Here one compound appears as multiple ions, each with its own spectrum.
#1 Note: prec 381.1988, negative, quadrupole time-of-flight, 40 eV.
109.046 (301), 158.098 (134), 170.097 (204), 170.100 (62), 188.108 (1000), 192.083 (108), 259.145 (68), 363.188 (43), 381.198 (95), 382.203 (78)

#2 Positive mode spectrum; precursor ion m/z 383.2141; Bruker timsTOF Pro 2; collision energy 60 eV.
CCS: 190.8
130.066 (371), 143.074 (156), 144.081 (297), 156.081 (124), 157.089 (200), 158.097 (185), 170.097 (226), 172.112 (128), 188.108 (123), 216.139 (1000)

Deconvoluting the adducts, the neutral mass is 382.2061 from 381.1988 as [M-H]-, 382.2068 from 383.2141 as [M+H]+.
Q: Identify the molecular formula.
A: C23H27FN2O2
Q: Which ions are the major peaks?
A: from the [M-H]- precursor, 192.083 C11H11FNO-, 188.108 C12H14NO-, 170.097 C12H12N-, 158.098 C11H12N-, 109.046 C7H6F-
Q: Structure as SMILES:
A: CC(C(=O)NCCc1ccc(F)cc1)N1CC2(CCOCC2)c2ccccc21
